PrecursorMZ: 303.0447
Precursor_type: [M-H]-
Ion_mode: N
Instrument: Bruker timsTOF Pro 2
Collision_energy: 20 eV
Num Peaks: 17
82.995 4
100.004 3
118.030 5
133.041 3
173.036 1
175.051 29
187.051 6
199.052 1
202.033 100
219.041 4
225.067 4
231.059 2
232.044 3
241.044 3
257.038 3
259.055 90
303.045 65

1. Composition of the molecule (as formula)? C14H12N2O4S
2. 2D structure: O=C(O)CNC(=O)c1ccc(NC(=O)c2cccs2)cc1
